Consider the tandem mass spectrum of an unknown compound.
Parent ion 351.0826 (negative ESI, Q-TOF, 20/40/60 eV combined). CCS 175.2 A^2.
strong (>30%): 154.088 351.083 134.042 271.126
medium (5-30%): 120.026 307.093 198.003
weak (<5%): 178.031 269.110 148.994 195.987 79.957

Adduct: [M-H]-
Neutral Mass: 352.0893
Precursor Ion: C16H16FN2O4S-
Fragments: 307.093 C15H16FN2O2S-; 198.003 C8H5FNO2S-; 154.088 C8H12NO2-; 134.042 C8H5FN-; 120.026 C7H3FN-
Neutral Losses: CO2 (carbon dioxide) to 307.093
Formula: C16H17FN2O4S
Rdbe: 9
Groups: carboxylic acid; nitrile; sulfonamide; benzene ring; pyrrolidine; aryl fluoride
Smiles: c1cc(F)cc(C#N)c1CS(=O)(=O)N1CC2CCCC2C1C(=O)O
Name: 2-[(2-cyano-4-fluorophenyl)methanesulfonyl]-octahydrocyclopenta[c]pyrrole-1-carboxylic acid
